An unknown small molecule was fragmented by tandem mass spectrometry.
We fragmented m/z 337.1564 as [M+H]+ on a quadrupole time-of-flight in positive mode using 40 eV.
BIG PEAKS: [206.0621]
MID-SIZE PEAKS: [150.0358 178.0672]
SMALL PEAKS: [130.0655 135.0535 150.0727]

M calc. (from [M+H]+): 337.1564 - 1.0073 = 336.1491 Da
Accurate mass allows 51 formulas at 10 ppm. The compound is C17H21FN2O4 (+1.7 ppm, 8 rings plus double bonds).
Candidate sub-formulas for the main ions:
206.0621 C11H9FNO2+, loss of C6H13NO2
178.0672 C10H9FNO+, loss of C7H13NO3
150.0358 C8H5FNO+, loss of C9H17NO3
For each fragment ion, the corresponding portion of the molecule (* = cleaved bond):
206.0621 *C(=O)c1cc(N2CCCC2=O)ccc1F
178.0672 *c1cc(N2CCCC2=O)ccc1F
Everything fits COCC1CN(C(=O)c2cc(N3CCCC3=O)ccc2F)CCO1, a C17H21FN2O4 molecule.
